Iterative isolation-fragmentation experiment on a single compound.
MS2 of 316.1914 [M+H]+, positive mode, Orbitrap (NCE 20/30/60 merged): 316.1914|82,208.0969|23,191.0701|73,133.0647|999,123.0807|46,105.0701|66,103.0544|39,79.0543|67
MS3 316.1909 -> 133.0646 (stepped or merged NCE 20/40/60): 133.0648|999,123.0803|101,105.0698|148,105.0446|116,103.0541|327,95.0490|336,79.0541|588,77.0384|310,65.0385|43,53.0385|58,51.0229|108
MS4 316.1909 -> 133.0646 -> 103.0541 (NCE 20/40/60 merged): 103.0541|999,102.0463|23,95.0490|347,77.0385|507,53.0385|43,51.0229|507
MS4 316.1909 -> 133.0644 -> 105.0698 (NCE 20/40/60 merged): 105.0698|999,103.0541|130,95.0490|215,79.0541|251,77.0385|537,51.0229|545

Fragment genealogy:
C19H26NO3+ -(C10H17NO2)-> C9H9O+ -(CH2O)-> C8H7+
C19H26NO3+ -(C10H17NO2)-> C9H9O+ -(CO)-> C8H9+
1. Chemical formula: C19H25NO3
2. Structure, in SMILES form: C(=O)(COC(=O)c1ccc(CC)cc1)NCCC1=CCCCC1
